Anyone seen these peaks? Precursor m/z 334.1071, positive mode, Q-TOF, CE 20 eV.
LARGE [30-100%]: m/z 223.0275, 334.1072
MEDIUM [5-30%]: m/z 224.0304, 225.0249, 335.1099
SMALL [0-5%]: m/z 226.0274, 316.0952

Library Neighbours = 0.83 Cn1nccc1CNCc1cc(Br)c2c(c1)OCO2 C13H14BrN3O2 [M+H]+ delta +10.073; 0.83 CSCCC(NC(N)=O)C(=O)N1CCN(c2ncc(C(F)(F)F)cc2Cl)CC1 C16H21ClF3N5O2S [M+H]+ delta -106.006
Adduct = [M+H]+
Neutral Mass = 333.0993
Candidate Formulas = C18H17F2NOS (-0.2 ppm), C12H16F5NO4 (-0.4 ppm), C15H16ClN5O2 (+1.7 ppm), C13H20NO7P (+6.3 ppm); 74 CHNOPSFCl formulas within 10 ppm
Formula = C15H16ClN5O2
Precursor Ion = C15H17ClN5O2+
Groups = amide, urea, benzene ring, pyrazole, aryl chloride
Smiles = CCn1cc(NC(=O)c2cc(N3CCNC3=O)ccc2Cl)cn1
Name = 2-chloro-N-(1-ethyl-1H-pyrazol-4-yl)-5-(2-oxoimidazolidin-1-yl)benzamide
